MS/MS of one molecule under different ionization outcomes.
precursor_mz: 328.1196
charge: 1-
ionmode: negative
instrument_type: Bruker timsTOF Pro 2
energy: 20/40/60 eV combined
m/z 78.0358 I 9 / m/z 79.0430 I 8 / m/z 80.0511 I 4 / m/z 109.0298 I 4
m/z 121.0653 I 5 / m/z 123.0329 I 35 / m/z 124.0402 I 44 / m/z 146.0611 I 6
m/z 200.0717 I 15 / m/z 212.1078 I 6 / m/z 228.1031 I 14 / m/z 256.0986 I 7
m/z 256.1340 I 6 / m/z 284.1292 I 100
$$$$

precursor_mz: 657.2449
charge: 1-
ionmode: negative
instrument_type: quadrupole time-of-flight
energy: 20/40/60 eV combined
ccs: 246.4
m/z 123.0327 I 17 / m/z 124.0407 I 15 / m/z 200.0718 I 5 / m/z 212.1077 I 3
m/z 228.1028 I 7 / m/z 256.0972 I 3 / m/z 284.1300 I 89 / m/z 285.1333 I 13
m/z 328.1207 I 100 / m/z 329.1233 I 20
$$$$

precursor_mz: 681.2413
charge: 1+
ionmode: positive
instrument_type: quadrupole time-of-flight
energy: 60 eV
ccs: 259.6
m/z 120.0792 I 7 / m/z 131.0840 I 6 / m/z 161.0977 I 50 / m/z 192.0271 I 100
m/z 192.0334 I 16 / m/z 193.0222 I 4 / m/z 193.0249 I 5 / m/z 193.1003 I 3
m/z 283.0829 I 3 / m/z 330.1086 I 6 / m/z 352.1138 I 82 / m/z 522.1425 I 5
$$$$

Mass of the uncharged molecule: 329.1269 from 328.1196 as [M-H]-, 329.1261 from 657.2449 as [2M-H]-, 329.1260 from 681.2413 as [2M+Na]+.
Formula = C18H19NO5
Fragments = from the [2M+Na]+ precursor, 352.1138 C18H19NNaO5+, 192.0271 C7H7NNaO4+, 161.0977 C11H13O+
Smiles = Cc1cc(C(=O)NC2CCOc3c2ccc(C)c3C)oc1C(=O)O
